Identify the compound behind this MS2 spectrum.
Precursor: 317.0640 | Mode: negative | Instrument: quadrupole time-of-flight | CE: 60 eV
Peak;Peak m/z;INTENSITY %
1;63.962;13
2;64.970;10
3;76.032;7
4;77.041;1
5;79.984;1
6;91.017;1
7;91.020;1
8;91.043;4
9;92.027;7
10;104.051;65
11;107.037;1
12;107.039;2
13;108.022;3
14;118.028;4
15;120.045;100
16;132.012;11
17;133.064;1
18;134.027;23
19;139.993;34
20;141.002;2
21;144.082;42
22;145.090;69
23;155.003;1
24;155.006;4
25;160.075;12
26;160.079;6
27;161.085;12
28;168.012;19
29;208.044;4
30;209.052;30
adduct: [M-H]-
formula: C12H18N2O4S2
smiles: CN(C)S(=O)(=O)c1ccc(S(=O)(=O)NCC2CC2)cc1
